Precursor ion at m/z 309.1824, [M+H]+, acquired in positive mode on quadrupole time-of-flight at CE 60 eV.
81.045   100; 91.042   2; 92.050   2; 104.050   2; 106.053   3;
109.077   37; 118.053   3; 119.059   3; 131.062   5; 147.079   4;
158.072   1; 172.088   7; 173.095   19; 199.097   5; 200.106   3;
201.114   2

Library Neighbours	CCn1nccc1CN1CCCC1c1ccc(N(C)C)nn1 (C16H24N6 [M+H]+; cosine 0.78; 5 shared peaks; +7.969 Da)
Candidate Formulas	C17H20N6 (+0.6 ppm), C10H25N6O3P (+8.3 ppm), C12H26FN4O2P (-8.5 ppm), C13H26ClFN4O (-9.1 ppm); 23 CHNOPSFCl formulas within 10 ppm
Formula	C17H20N6
Fragments	199.097 C11H11N4+; 173.095 C10H11N3+; 172.088 C10H10N3+; 109.077 C6H9N2+; 81.045 C4H5N2+
Groups	aniline nitrogen; benzene ring; pyrazole
Smiles	CCn1cc(CNc2cccc(-c3nc(C4CC4)n[nH]3)c2)cn1
